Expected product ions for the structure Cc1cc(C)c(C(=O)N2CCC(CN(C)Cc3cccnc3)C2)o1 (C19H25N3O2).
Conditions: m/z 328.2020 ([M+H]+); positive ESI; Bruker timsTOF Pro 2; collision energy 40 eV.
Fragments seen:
peak_mz Abundance
92.0504 481
94.0657 152
123.0451 1000
135.0928 246
173.1087 96
232.1442 22
CCS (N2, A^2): 175.6
